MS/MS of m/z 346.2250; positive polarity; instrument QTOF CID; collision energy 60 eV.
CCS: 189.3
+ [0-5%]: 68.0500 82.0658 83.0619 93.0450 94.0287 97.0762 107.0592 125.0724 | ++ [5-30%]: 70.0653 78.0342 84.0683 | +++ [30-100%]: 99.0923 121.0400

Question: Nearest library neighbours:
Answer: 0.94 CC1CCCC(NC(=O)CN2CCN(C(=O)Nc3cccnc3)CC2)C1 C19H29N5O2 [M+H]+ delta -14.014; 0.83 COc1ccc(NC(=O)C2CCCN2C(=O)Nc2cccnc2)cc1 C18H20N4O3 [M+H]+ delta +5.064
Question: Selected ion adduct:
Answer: [M+H]+
Question: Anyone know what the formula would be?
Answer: C18H27N5O2
Question: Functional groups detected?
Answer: amide; tertiary amine; urea; pyridine; piperidine; piperazine
Question: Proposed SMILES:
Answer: CC1CCCCN1C(=O)CN1CCN(C(=O)Nc2cccnc2)CC1
